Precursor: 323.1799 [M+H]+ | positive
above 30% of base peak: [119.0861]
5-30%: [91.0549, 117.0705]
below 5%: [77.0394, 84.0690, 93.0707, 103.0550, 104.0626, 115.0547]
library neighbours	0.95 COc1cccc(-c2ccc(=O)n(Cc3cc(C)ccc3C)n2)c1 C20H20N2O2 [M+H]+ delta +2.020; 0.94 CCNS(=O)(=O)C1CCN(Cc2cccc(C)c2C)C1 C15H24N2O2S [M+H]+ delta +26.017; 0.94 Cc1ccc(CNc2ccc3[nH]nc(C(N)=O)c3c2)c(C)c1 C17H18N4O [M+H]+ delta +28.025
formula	C17H26N2O2S
groups	sulfone, tertiary amine, benzene ring, piperazine
smiles	CCc1ccccc1CN1CCN(C2CCS(=O)(=O)C2)CC1
instrument	Bruker timsTOF Pro 2
collision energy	40 eV
ccs	177.5
